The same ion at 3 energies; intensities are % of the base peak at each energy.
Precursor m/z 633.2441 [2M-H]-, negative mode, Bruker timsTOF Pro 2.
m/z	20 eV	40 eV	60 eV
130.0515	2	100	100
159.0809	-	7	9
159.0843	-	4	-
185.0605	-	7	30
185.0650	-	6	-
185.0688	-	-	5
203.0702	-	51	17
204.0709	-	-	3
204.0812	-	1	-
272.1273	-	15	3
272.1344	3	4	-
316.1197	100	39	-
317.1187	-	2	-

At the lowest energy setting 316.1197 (C17H18NO5-) is the base peak; at the highest, 130.0515 (C5H8NO3-) is.
Peak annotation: 316.1197 C17H18NO5-, 272.1273 C16H18NO3-, 185.0605 C12H9O2-, 130.0515 C5H8NO3-. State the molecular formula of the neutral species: C17H19NO5. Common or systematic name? 4-[2-(6,7-dimethyl-1-benzofuran-3-yl)acetyl]morpholine-3-carboxylic acid. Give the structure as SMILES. Cc1ccc2c(CC(=O)N3CCOCC3C(=O)O)coc2c1C.
